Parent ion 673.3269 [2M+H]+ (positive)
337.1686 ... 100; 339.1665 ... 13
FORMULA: C18H25ClN2O2
FRAGMENTS: 337.1686 C18H26ClN2O2+
INSTRUMENT: Bruker timsTOF Pro 2
COLLISION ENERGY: 20 eV
CCS: 265.4
